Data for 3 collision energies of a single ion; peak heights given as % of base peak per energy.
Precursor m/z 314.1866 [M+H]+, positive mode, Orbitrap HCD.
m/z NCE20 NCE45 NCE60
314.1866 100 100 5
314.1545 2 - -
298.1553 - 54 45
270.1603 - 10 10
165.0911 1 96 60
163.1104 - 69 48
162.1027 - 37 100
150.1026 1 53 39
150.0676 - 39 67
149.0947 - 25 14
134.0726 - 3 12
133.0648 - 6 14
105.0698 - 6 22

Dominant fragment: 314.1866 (C18H24N3O2+) at low energy, 162.1027 (C9H12N3+) at high energy.
Fragments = 298.1553 C17H20N3O2+; 270.1603 C16H20N3O+; 165.0911 C10H13O2+; 163.1104 C9H13N3+; 162.1027 C9H12N3+; 150.1026 C8H12N3+; 150.0676 C9H10O2+; 149.0947 C8H11N3+
Formula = C18H23N3O2
Smiles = COc1ccc(CCNc2nc(C)nc3c2CCC3)cc1OC
